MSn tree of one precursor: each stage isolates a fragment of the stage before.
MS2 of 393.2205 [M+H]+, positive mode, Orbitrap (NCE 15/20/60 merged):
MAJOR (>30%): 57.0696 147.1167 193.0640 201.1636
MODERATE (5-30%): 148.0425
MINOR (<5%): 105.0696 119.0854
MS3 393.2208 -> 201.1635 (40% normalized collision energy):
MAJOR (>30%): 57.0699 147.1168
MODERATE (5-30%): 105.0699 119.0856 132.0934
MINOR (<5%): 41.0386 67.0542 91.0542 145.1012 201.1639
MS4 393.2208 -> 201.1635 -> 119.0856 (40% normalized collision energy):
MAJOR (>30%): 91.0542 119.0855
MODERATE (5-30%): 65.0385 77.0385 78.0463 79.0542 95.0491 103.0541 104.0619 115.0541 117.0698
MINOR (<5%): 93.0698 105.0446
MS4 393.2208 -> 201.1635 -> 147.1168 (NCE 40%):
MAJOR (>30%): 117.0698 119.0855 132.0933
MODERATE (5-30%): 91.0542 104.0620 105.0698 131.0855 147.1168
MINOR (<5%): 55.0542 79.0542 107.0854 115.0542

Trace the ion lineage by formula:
C21H33N2O3S+ -(C6H12N2O3S)-> C15H21+ -(C6H10)-> C9H11+
C21H33N2O3S+ -(C6H12N2O3S)-> C15H21+ -(C4H6)-> C11H15+
formula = C21H32N2O3S
name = N-[1-(4-tert-butylphenyl)cyclopentyl]-2-(1,1-dioxo-1lambda6-thiomorpholin-4-yl)acetamide
smiles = CC(C)(C)c1ccc(C2(NC(=O)CN3CCS(=O)(=O)CC3)CCCC2)cc1
